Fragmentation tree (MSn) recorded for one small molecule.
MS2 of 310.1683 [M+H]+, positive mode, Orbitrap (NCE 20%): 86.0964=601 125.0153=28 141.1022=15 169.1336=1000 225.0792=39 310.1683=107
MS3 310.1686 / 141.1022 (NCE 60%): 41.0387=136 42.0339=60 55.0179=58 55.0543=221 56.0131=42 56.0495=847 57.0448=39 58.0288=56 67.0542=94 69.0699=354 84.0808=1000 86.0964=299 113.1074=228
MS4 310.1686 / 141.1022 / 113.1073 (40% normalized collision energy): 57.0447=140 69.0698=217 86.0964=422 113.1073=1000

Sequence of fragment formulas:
C16H25ClN3O+, minus C9H12ClN gives C7H13N2O+, minus CO gives C6H13N2+
FORMULA	C16H24ClN3O
SMILES	NC(CCNCc1ccc(Cl)cc1)C(=O)N1CCCCC1
